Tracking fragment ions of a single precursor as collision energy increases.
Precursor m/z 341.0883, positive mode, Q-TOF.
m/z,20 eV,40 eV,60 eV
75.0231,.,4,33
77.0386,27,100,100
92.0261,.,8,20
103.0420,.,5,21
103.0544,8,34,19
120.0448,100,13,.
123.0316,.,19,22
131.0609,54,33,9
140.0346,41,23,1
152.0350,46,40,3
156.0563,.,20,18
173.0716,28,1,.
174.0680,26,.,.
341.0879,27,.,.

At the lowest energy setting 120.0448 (C7H6NO+) is the base peak; at the highest, 77.0386 (C6H5+) is.
In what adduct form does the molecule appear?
[M+H]+
Give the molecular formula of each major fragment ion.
174.0680 C9H8N3O+; 156.0563 C9H6N3+; 152.0350 C7H6NO3+; 140.0346 C6H6NO3+; 120.0448 C7H6NO+; 103.0420 C7H5N+; 77.0386 C6H5+; 75.0231 C6H3+
Formula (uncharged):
C16H12N4O5
Compound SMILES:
O=C(COc1ccc([N+](=O)[O-])cc1)Nc1nonc1-c1ccccc1
